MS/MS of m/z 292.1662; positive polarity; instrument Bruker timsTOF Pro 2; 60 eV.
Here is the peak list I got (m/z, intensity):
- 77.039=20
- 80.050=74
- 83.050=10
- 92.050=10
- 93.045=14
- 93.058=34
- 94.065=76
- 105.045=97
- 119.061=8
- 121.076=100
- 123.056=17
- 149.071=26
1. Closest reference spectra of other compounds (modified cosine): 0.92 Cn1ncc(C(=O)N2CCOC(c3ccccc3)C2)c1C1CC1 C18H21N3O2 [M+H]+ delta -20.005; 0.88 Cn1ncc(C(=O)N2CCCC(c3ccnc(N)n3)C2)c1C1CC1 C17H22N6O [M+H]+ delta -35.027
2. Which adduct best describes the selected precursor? [M+H]+
3. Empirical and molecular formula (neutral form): C15H21N3O3
4. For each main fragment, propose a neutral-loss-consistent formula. 121.076 C7H9N2+, 105.045 C6H5N2+, 94.065 C6H8N+
5. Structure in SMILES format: Cn1ncc(C(=O)N2CCOC3(CCOC3)C2)c1C1CC1
